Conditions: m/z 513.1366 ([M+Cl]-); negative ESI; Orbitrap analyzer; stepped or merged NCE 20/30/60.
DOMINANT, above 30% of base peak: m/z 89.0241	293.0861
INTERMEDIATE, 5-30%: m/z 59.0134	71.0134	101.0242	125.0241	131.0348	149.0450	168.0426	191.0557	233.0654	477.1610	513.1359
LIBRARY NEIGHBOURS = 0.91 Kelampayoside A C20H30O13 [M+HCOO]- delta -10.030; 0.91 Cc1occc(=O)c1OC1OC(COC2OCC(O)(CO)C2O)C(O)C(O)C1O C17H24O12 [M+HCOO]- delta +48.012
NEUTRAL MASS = 478.1686
CANDIDATE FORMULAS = C14H31N4O12P (-0.9 ppm), C22H27FN4O5S (-3.0 ppm), C20H30O13 (-3.0 ppm), C20H21F3N8O3 (-3.5 ppm), C15H27ClF4N8OS (+3.9 ppm); 159 CHNOPSFCl formulas within 5 ppm
FORMULA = C20H30O13
FRAGMENTS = 293.0861 C11H17O9-, 233.0654 C9H13O7-, 89.0241 C3H5O3-
DIAGNOSTIC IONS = 59.0134 = acetate or sugar cross-ring ion
SMILES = COc1cc(OC2OC(COC3OCC(O)C(O)C3O)C(O)C(O)C2O)cc(OC)c1OC
